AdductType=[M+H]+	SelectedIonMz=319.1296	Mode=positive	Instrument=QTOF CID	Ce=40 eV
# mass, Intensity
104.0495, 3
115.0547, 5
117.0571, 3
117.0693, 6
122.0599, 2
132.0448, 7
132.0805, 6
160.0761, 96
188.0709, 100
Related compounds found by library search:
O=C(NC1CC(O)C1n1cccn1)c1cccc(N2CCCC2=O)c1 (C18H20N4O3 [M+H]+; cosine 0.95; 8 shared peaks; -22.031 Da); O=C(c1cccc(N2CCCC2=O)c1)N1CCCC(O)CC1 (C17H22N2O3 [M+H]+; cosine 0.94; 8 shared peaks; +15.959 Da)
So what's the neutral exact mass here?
318.1216
Neutral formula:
C16H18N2O5
Which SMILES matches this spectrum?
O=C(NC1CCOC1C(=O)O)c1cccc(N2CCCC2=O)c1
